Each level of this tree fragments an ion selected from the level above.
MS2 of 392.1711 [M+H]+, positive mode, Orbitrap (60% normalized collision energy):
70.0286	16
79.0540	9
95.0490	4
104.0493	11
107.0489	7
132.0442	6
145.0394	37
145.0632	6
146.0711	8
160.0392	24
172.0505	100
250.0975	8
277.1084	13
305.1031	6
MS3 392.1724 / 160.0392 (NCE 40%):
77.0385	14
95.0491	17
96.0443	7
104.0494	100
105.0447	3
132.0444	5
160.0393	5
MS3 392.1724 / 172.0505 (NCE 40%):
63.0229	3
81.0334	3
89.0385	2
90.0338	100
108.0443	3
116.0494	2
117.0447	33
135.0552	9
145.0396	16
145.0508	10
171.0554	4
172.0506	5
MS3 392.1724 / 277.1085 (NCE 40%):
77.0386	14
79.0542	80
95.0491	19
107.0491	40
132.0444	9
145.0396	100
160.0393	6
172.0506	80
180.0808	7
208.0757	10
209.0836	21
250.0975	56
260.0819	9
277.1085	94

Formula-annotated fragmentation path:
C21H22N5O3+, minus C12H16N4O gives C9H6NO2+
C21H22N5O3+, minus C12H16N2O2 gives C9H6N3O+
C21H22N5O3+, minus C5H9NO2 gives C16H13N4O+
FORMULA	C21H21N5O3
SMILES	Cc1c(NC(=O)c2ccc(-n3cnnc3)cc2)cccc1C(=O)N1CCOCC1
